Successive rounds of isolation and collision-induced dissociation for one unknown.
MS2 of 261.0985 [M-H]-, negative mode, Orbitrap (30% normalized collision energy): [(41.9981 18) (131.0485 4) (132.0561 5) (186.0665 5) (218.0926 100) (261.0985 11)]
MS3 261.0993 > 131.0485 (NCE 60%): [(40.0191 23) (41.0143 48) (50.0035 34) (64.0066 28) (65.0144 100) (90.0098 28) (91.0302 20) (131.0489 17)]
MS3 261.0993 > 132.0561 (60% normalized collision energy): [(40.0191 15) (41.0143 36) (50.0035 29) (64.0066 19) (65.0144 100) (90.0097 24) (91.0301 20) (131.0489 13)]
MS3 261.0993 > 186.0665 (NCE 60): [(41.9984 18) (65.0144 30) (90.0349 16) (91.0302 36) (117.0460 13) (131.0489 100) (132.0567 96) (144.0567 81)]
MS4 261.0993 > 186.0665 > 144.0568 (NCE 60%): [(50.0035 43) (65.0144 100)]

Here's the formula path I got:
C12H13N4O3- -(C5H8NO3)-> C7H5N3-
C12H13N4O3- -(C5H7NO3)-> C7H6N3-
C12H13N4O3- -(C2H5NO2)-> C10H8N3O- -(C2H2O)-> C8H6N3-
{"formula": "C12H14N4O3", "smiles": "COCCC(=O)Nc1ccc2[nH]nc(C(N)=O)c2c1"}
